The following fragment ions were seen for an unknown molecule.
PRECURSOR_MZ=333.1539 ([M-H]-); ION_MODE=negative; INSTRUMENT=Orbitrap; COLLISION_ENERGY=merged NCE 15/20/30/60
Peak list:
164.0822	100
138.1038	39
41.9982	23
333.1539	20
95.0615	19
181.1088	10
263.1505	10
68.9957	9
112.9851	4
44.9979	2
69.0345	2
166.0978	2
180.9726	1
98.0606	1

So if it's [M-H]-, the molecule itself is 333.1539 + 1.0073 = 334.1612 Da.
Candidates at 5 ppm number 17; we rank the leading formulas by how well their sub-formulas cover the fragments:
C14H21F3N4O2 -1.4 ppm, 99%
C12H26N6OS2 +0.7 ppm, 94%
C12H18N10O2 -0.7 ppm, 94%
In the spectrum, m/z 68.9957 is attributed to CF3- from C14H21F3N4O2, which C12H18N10O2 cannot reproduce.
C14H21F3N4O2 accounts for the largest share of fragment intensity and is selected (-1.4 ppm, RDBE 5).
Observed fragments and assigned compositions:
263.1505 C13H19N4O2-, loss of CHF3
181.1088 C8H13N4O-, loss of C6H7F3O
164.0822 C8H10N3O-, loss of C6H10F3NO
138.1038 C7H12N3-, loss of C7H8F3NO2
95.0615 C5H7N2-, loss of C9H13F3N2O2
68.9957 CF3-, loss of C13H20N4O2
41.9982 CNO-, loss of C13H20F3N3O; cyanate
Each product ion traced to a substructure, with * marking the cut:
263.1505 *C1(O)CCN(C(=O)NC(C)Cc2cc(C)[nH]n2)CC1
181.1088 *N(*)C(=O)NC(C)Cc1cc(C)[nH]n1
164.0822 *C(=O)NC(C)Cc1cc(C)[nH]n1
138.1038 *NC(C)Cc1cc(C)[nH]n1
Result: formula C14H21F3N4O2, SMILES CC(Cc1cc(C)[nH]n1)NC(=O)N1CCC(O)(C(F)(F)F)CC1
